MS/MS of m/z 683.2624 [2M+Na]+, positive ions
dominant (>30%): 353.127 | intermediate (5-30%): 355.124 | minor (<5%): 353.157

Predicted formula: C13H22N4O4S
Which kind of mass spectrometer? Bruker timsTOF Pro 2
Energy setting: 40 eV
Collision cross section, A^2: 250.2
